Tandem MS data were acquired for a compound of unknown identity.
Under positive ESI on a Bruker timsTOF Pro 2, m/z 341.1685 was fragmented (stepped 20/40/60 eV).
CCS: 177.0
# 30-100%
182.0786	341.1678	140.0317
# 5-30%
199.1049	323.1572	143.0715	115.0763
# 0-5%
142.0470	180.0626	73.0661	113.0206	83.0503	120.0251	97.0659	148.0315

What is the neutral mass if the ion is [M+H]+? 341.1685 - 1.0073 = 340.1612 Da.
formula_candidates=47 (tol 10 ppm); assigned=C17H22F2N2O3; error=+4.0 ppm; rdbe=7
MS2 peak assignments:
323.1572 C17H21F2N2O2+, loss of water (H2O)
199.1049 C10H13F2N2+, loss of C7H10O3
182.0786 C10H10F2N+, loss of C7H13NO3
143.0715 C7H11O3+, loss of C10H12F2N2
140.0317 C7H4F2N+, loss of C10H19NO3
Fragment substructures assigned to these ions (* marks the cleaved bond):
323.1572 *C(=O)CC(C)(C)CC(=O)NC1CCN(c2ccc(F)cc2F)C1
199.1049 *NC1CCN(c2ccc(F)cc2F)C1
182.0786 *C1CCN(c2ccc(F)cc2F)C1
143.0715 *C(=O)CC(C)(C)CC(=O)O
Record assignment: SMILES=CC(C)(CC(=O)O)CC(=O)NC1CCN(c2ccc(F)cc2F)C1; formula=C17H22F2N2O3
